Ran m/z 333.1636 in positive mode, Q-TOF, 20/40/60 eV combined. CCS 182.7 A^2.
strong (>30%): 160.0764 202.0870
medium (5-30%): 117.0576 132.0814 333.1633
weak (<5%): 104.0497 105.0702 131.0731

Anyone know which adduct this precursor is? [M+H]+. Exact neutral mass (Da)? 332.1558. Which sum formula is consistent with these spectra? C18H24N2O2S. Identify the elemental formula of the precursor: C18H25N2O2S+. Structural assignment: CC(=O)N1CCCc2cc(C(=O)N3CCSC(C)C3C)ccc21.
